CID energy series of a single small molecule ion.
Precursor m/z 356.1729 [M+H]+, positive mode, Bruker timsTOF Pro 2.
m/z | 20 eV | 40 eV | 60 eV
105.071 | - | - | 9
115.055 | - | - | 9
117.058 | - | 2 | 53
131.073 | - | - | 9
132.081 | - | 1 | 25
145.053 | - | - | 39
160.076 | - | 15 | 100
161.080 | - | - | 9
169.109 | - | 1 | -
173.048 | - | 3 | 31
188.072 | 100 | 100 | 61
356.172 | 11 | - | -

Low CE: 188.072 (C11H10NO2+) most intense. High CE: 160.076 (C10H10NO+) most intense.
fragments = 188.072 C11H10NO2+; 160.076 C10H10NO+; 145.053 C7H5N4+; 132.081 C9H10N+; 117.058 C8H7N+
formula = C18H21N5O3
smiles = CC1(C)C(=O)Nc2ccc(C(=O)N3CCCCC3c3nc(=O)[nH][nH]3)cc21
